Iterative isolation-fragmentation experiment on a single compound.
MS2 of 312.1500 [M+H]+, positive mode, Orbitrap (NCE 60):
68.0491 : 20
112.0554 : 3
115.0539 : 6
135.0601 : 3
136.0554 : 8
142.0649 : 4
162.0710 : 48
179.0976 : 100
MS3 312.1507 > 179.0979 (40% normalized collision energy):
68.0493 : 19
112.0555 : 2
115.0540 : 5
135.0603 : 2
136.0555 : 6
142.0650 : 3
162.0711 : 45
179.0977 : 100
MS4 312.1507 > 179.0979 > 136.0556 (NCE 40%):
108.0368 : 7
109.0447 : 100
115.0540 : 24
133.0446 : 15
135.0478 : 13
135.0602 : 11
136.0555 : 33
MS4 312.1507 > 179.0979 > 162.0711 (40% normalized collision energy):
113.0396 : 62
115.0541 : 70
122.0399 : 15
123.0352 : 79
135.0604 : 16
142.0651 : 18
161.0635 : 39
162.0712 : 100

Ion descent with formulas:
C18H19FN3O+ -(C8H7NO)-> C10H12FN2+ -(C2H5N)-> C8H7FN+
C18H19FN3O+ -(C8H7NO)-> C10H12FN2+ -(H3N)-> C10H9FN+
1. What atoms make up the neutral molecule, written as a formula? C18H18FN3O
2. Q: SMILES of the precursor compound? Cc1cccc(NC(=O)N(C2=NCCC2)c2cccc(F)c2)c1
